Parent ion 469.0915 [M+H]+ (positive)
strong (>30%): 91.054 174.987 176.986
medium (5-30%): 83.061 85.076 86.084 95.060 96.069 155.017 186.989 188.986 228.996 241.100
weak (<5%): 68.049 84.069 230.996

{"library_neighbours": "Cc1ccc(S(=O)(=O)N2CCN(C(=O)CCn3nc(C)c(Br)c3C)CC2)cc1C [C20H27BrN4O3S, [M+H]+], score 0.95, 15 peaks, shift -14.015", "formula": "C19H25BrN4O3S", "precursor_ion": "C19H26BrN4O3S+", "fragments": "241.100 C11H17N2O2S+, 174.987 C5H8BrN2+, 155.017 C7H7O2S+, 96.069 C5H8N2+, 91.054 C7H7+, 86.084 C4H10N2+, 85.076 C4H9N2+, 83.061 C4H7N2+", "smiles": "O=S(=O)(c1ccc(C)cc1)N1CCN(C(=O)CCn2nc(C)c(Br)c2C)CC1", "instrument": "Bruker timsTOF Pro 2", "collision_energy": "60 eV", "ccs": "192.9"}
